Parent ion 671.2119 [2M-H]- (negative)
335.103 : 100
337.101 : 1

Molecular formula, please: C14H17ClN6O2. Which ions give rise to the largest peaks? 335.103 C14H16ClN6O2-. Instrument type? Bruker timsTOF Pro 2. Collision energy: 20 eV. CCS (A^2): 271.6.
